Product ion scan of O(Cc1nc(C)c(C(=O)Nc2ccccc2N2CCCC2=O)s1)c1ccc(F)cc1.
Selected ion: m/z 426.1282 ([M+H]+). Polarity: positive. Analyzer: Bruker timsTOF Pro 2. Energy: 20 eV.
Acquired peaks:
large (> 30 %): m/z 159.0924,250.0336,426.1289
medium (5–30 %): m/z 286.1015,314.0964,315.1035,408.1191
small (≤ 5 %): m/z 139.0093,176.0949,222.0390
CCS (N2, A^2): 205.9
